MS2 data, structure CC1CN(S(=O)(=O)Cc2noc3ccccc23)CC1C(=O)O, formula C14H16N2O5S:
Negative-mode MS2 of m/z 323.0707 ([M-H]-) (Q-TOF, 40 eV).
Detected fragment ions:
#m/e | Int.
91.9799 | 2
93.0338 | 9
95.0609 | 4
102.0341 | 11
106.0418 | 4
118.0292 | 100
119.0496 | 3
120.0444 | 3
128.0714 | 96
130.0296 | 19
134.0614 | 3
148.0402 | 2
